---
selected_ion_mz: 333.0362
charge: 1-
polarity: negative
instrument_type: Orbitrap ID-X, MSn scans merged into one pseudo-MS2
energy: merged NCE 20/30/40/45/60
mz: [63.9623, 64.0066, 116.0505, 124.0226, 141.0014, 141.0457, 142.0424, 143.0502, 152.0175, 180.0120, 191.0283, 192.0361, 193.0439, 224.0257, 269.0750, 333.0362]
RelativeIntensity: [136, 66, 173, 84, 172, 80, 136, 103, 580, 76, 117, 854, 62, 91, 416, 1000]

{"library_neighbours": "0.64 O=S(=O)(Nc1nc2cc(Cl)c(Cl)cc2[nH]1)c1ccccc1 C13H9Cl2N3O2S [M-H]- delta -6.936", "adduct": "[M-H]-", "candidate_formulas": "C10H15ClN6OS2 (-0.8 ppm), C17H15ClO3S (+1.3 ppm), C15H14N2O3S2 (-3.3 ppm); 55 CHNOPSFCl formulas within 5 ppm", "formula": "C15H14N2O3S2", "rdbe": "10", "smiles": "Cc1sc2nc(CS(=O)(=O)c3ccccc3)[nH]c(=O)c2c1C"}
